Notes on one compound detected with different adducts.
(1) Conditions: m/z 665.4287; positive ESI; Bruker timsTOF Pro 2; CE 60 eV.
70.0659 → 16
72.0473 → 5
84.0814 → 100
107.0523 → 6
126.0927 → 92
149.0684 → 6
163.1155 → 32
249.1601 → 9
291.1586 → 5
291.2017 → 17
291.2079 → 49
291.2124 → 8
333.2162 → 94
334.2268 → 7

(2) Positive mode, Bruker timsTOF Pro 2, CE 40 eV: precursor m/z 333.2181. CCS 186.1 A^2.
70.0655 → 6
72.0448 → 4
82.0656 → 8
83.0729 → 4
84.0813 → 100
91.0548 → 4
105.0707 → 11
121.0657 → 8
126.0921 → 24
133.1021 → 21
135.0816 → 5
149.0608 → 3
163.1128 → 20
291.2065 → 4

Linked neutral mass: 332.2107 from 665.4287 as [2M+H]+, 332.2108 from 333.2181 as [M+H]+
formula: C19H28N2O3
fragments: from the [M+H]+ precursor, 163.1128 C11H15O+; 133.1021 C10H13+; 126.0921 C7H12NO+; 105.0707 C8H9+; 84.0813 C5H10N+
name: N-(1-acetylpiperidin-4-yl)-2-[2-methyl-5-(propan-2-yl)phenoxy]acetamide
smiles: CC(=O)N1CCC(NC(=O)COc2cc(C(C)C)ccc2C)CC1
